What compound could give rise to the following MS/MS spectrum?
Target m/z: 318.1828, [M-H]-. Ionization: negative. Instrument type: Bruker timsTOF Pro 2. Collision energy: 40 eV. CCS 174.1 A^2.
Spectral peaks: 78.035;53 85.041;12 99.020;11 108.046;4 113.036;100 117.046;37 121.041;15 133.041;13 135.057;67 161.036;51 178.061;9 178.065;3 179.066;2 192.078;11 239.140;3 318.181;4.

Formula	C17H25N3O3
Smiles	CC(O)(CNC(=O)CNC(=O)c1cccnc1)C1CCCCC1
